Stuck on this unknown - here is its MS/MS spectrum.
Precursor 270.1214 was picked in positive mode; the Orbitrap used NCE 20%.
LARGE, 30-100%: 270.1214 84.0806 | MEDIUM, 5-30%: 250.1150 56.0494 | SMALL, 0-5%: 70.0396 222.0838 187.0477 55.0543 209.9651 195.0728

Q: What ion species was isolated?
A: [M+H]+
Q: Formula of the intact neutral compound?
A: C13H14F3N3
Q: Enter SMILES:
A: FC(F)(F)c1nc2ccccc2n1C1CCNCC1
